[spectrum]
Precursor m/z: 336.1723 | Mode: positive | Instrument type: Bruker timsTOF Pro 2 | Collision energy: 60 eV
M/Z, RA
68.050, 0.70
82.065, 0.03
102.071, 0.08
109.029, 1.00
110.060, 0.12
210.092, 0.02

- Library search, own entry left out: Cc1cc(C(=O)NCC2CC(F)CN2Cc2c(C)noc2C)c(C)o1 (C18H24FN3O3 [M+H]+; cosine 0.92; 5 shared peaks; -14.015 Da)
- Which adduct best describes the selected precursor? [M+H]+
- Candidate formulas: C17H22FN3O3 (+1.5 ppm), C14H23F2N3O4 (-1.9 ppm), C12H26ClN7S (-2.6 ppm), C11H23FN7O2P (+4.6 ppm); 34 CHNOPSFCl formulas within 10 ppm
- Which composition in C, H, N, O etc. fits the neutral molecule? C17H22FN3O3
- Predicted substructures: amide, tertiary amine, pyrrolidine, furan
- What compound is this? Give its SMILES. Cc1noc(C)c1CN1CC(F)CC1CNC(=O)c1ccoc1C
